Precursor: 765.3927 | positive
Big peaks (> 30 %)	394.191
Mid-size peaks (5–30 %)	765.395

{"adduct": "[2M+Na]+", "formula": "C21H26FN3O2", "instrument": "Bruker timsTOF Pro 2", "collision_energy": "stepped 20/40/60 eV", "ccs": "280.6"}
